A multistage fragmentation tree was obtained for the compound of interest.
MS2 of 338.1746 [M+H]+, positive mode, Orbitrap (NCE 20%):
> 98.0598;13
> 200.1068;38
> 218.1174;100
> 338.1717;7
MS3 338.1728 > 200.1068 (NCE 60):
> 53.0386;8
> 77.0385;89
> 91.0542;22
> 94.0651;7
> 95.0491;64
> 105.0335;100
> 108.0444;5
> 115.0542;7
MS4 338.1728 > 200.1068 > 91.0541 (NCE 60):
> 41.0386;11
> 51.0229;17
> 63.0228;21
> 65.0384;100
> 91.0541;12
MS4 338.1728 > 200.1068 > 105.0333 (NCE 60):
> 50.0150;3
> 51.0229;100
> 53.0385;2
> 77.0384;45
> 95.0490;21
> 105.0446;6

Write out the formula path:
C21H24NO3+ -(C8H10O2)-> C13H14NO+ -(C6H7NO)-> C7H7+
C21H24NO3+ -(C8H10O2)-> C13H14NO+ -(C6H9N)-> C7H5O+
FORMULA	C21H23NO3
SMILES	CN1C(CC(=O)c2ccccc2)CC(O)C1CC(=O)c1ccccc1
